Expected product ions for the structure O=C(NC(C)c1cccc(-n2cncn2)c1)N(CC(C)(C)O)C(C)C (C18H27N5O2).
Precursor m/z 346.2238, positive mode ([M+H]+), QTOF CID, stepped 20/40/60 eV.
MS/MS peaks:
m/z 72.081: 16; 98.061: 4; 114.128: 100; 132.139: 67; 145.077: 5; 157.065: 5; 157.135: 10; 158.120: 15; 172.088: 33; 189.115: 22; 328.214: 62; 346.225: 4.
CCS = 178.7
